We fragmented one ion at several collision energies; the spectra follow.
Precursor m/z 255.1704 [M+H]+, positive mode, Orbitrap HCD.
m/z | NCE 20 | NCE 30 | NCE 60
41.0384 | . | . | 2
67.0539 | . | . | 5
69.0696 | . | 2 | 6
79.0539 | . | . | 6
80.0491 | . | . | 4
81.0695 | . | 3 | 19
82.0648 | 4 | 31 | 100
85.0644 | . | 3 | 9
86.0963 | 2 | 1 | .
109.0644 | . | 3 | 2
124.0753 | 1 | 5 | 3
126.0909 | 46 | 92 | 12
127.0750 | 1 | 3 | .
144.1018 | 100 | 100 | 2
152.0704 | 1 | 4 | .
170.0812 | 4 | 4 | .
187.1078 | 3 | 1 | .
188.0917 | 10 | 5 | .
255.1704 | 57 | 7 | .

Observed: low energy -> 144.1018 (C7H14NO2+) base peak; high energy -> 82.0648 (C5H8N+) base peak.
Fragments	144.1018 C7H14NO2+; 126.0909 C7H12NO+; 82.0648 C5H8N+; 81.0695 C6H9+
Formula	C13H22N2O3
Smiles	O=C(O)CCC1CCN(C(=O)NC2CCCC2)C1
